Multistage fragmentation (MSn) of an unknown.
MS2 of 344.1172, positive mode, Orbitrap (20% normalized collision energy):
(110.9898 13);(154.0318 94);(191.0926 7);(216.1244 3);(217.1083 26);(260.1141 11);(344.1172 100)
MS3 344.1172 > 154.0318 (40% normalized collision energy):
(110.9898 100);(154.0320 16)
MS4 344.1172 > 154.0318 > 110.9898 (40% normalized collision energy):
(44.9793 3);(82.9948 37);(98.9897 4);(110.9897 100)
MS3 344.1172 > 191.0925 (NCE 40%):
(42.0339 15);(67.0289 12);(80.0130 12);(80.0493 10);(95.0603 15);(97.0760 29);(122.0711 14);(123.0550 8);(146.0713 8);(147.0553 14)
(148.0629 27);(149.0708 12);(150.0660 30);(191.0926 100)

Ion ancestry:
C16H18N5O2S+ -(C9H10N4O)-> C7H8NOS+ -(C2H5N)-> C5H3OS+
C16H18N5O2S+ -(C7H7NOS)-> C9H11N4O+
{"adduct": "[M+H]+", "formula": "C16H17N5O2S", "smiles": "Cc1cc(C)n(-c2ccc(=O)n(CCNC(=O)c3cccs3)n2)n1"}
